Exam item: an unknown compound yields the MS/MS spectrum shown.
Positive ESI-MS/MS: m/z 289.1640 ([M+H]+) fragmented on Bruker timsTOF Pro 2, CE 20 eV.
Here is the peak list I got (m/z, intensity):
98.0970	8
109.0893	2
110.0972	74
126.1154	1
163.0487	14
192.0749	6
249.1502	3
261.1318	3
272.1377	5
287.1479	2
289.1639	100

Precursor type [M+H]+; M(neutral) = 289.1640 - 1.0073 = 288.1567 Da.
The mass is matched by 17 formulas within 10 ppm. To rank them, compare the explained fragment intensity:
C8H17FN10O -1.2 ppm, 98%
C13H19F3N4 +1.9 ppm, 98%
C11H16N10 +2.7 ppm, 98%
C10H21ClN8 -3.6 ppm, 98%
C15H20N4O2 -6.6 ppm, 97%
Coverage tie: C13H19F3N4 and C11H16N10. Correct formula C13H19F3N4, mass error +1.9 ppm, RDBE 5.
Fragments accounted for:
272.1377 C13H17F3N3+, loss of ammonia (H3N)
261.1318 C11H16F3N4+, loss of ethylene (C2H4)
192.0749 C7H9F3N3+, loss of C6H11N
163.0487 C6H6F3N2+, loss of C7H14N2
110.0972 C7H12N+, loss of C6H8F3N3
98.0970 C6H12N+, loss of C7H8F3N3
These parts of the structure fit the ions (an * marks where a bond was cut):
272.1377 *CCCC1(*)CCN(Cc2cc(C(F)(F)F)nn2C)C1
163.0487 *Cc1cc(C(F)(F)F)nn1C
110.0972 *CCC1(C*)CCCN1
With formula C13H19F3N4, the structure that explains the spectrum is Cn1nc(C(F)(F)F)cc1CN1CCC2(CCCN2)C1.
